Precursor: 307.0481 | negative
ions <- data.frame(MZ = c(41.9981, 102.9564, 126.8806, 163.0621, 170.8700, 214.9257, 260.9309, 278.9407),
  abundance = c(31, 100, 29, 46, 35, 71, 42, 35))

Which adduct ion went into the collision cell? [M+Cl]-
Neutral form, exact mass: 272.0789
Formulas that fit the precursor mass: C9H13ClN6O2 (-0.6 ppm), C10H16F3O3P (-0.8 ppm), C14H12N2O4 (-3.7 ppm); 15 CHNOPSFCl formulas within 5 ppm
Formula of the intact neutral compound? C9H13ClN6O2
Top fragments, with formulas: 163.0621 C7H7N4O-; 41.9981 CNO-
Q: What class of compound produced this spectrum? Pyrimidines and pyrimidine derivatives
Molecular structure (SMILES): C(NC(=O)N(CCCl)N=O)c1cnc(C)nc1N
Title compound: Nimustine
Instrument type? Orbitrap ID-X
Energy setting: stepped or merged NCE 15/20/60
